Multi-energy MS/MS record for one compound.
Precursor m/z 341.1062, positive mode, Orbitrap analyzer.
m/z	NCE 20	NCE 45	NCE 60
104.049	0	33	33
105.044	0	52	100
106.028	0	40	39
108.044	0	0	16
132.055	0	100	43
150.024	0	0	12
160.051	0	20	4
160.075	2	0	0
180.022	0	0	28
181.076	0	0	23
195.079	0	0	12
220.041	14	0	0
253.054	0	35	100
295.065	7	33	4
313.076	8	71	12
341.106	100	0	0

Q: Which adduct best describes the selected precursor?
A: [M+H]+
Q: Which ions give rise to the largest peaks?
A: 313.076 C15H13N4O2S+; 295.065 C15H11N4OS+; 253.054 C13H9N4S+; 220.041 C9H8N4OS+
Q: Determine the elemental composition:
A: C17H16N4O2S
Q: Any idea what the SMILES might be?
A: CCOC(=O)CSc1nnc(-c2cccnc2)n1-c1ccccc1
